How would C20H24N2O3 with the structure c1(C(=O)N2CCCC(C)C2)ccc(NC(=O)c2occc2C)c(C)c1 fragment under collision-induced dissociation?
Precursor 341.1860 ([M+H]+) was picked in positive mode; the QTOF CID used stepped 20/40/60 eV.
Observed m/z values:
#Mass,rel. int.
83.0859,5
84.0811,4
98.0968,4
109.0287,50
126.0918,8
135.0446,35
242.0816,33
341.1868,100
